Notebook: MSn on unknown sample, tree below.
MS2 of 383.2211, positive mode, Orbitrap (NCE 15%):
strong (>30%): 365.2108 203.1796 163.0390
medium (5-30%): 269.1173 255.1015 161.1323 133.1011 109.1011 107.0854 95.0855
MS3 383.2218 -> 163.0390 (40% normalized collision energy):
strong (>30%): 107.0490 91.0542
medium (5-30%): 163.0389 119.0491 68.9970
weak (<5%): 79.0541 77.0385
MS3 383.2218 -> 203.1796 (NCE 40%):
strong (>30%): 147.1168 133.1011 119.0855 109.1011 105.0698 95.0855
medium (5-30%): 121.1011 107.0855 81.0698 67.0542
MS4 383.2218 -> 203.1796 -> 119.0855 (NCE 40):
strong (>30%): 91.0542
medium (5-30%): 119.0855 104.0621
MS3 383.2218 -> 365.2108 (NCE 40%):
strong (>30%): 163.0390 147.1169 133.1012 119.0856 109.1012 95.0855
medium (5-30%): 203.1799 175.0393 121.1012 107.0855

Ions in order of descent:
C24H31O4+ -(C15H24O)-> C9H7O3+
C24H31O4+ -(C9H8O4)-> C15H23+ -(C6H12)-> C9H11+
C24H31O4+ -(H2O)-> C24H29O3+
Determine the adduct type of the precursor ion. [M+H]+. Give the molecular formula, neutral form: C24H30O4. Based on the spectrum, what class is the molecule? Phenylpropanoids and polyketides / Coumarins and derivatives. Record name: (3'alpha,5'alpha,9'xi,10'beta)-O-(3-Hydroxy-7-drimen-11-yl)umbelliferone. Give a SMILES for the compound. o1c(=O)ccc2ccc(OCC3C(C)=CCC4C(C)(C)C(O)CCC34C)cc12.
